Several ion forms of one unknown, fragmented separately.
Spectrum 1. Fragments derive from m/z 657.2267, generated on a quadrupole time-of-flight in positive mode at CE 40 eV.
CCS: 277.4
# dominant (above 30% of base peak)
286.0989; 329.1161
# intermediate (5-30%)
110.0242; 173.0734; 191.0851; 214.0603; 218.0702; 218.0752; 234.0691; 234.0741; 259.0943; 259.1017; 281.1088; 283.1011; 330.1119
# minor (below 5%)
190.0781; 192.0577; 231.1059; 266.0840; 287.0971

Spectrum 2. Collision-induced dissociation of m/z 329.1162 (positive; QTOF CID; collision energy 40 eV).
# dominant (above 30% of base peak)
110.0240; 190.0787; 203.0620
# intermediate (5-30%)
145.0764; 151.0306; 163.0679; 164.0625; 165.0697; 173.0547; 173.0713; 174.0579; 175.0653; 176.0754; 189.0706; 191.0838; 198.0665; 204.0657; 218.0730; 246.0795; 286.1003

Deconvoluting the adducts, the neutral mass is 328.1097 from 657.2267 as [2M+H]+; 328.1089 from 329.1162 as [M+H]+.
Q: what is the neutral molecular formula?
C15H13FN6O2
Note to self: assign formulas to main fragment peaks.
from the [2M+H]+ precursor, 329.1161 C15H14FN6O2+; 110.0242 C5H4NO2+
Propose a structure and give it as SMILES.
Cc1cc(C(=O)Nc2ccc(F)c(-n3nnnc3C3CC3)c2)no1
